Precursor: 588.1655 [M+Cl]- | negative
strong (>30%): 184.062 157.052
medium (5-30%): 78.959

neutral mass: 553.1962
formula: C26H23F4N9O
fragments: 184.062 C9H6N5-, 157.052 C8H5N4-
rdbe: 18
class: Pyridinecarboxylic acids and derivatives
name: Itacitinib
smiles: N#CCC1(n2cc(-c3ncnc4[nH]ccc34)cn2)CN(C2CCN(C(=O)c3ccnc(C(F)(F)F)c3F)CC2)C1
instrument: Orbitrap ID-X
collision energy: 60% (normalized)
